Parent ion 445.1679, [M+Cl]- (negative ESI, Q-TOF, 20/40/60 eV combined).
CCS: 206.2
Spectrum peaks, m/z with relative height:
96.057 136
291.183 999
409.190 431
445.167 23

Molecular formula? C19H30N4O4S. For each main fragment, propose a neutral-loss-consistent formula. 409.190 C19H29N4O4S-, 291.183 C15H23N4O2-, 96.057 C4H6N3-. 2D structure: Cc1cc(NC(=O)CN2CCCC3(CCOCC3)C2)n(C2CCS(=O)(=O)C2)n1.
